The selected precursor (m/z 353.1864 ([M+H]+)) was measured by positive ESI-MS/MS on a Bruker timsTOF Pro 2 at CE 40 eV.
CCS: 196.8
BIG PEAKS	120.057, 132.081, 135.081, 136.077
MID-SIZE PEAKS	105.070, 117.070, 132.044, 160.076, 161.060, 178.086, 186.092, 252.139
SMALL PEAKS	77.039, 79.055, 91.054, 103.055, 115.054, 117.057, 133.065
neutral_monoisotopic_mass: 352.1787. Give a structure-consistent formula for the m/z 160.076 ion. C10H10NO+. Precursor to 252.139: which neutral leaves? C4H7NO2. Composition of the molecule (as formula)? C21H24N2O3. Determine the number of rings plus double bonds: 11. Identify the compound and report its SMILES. COc1ccc(C(CC(=O)Nc2ccc3c(c2)CCC3)NC(C)=O)cc1.
